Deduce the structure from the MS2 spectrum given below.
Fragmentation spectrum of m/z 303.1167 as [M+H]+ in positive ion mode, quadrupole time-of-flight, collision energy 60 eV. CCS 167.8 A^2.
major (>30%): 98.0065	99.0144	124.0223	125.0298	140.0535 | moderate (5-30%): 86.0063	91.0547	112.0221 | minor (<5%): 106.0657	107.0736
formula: C16H18N2O2S
groups: amide; benzene ring; thiazole
smiles: CCC(C)(NC(=O)C1Cc2ccccc2O1)c1nccs1
